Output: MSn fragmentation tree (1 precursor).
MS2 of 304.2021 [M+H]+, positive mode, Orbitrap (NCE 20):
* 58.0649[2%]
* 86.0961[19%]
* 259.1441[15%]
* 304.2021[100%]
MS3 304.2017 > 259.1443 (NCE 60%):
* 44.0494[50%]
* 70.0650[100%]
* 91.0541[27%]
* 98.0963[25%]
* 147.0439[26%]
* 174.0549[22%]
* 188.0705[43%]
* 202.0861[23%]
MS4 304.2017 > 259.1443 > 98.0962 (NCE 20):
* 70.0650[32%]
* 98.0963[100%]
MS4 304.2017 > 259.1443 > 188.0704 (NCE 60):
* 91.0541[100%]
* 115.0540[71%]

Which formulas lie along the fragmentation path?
C17H26N3O2+ -(C2H7N)-> C15H19N2O2+ -(C9H7NO2)-> C6H12N+
C17H26N3O2+ -(C2H7N)-> C15H19N2O2+ -(C4H9N)-> C11H10NO2+
Q: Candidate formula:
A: C17H25N3O2
Q: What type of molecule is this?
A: Coumarins and derivatives
Q: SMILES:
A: CN(C)CCCNCCCNc1cc(=O)oc2ccccc12
